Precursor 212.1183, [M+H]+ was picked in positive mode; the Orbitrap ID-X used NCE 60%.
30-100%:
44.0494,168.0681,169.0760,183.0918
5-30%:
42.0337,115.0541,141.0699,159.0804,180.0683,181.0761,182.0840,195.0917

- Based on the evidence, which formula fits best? C13H13N3
- Fragmentation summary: 195.0917 C13H11N2+; 183.0918 C12H11N2+; 182.0840 C12H10N2+; 181.0761 C12H9N2+; 180.0683 C12H8N2+; 169.0760 C11H9N2+; 168.0681 C11H8N2+; 44.0494 C2H6N+
- IHD? 9
- What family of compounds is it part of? Organoheterocyclic compounds > Benzazepines
- SMILES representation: c1cnc2cc3c(cc2n1)C1CNCC3C1
- What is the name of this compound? Varenicline
